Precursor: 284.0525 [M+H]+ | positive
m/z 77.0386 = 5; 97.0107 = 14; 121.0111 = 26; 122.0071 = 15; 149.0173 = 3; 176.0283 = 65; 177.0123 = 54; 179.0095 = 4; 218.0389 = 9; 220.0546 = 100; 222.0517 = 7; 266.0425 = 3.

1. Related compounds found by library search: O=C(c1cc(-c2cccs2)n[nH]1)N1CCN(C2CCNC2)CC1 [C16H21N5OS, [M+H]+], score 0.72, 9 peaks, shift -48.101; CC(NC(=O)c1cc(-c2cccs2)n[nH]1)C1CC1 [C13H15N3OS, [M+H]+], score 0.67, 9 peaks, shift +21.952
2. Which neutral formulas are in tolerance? C11H13N3O2S2 (+1.1 ppm), C19H6FNO (+6.6 ppm), C7H10F5NO5 (-9.5 ppm); 44 CHNOPSFCl formulas within 10 ppm
3. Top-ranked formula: C11H13N3O2S2
4. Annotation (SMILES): CS(=O)CCNC(=O)c1cc(-c2cccs2)n[nH]1
5. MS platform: Bruker timsTOF Pro 2
6. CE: 20/40/60 eV combined
7. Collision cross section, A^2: 163.3
